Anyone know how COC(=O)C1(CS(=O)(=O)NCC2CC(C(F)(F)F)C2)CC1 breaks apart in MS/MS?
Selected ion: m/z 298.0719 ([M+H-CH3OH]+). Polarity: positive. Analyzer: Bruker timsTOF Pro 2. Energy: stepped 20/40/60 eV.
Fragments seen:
70.066 3 C4H8N+
77.019 6 C3H3F2+
77.038 26
87.060 6 C5H8F+
97.045 19 C6H6F+
98.061 4
110.061 37
117.051 43 C6H7F2+
144.014 6
162.023 100 C5H8NO3S+
162.030 21
190.065 4
278.067 27 C11H14F2NO3S+
298.075 30 C11H15F3NO3S+
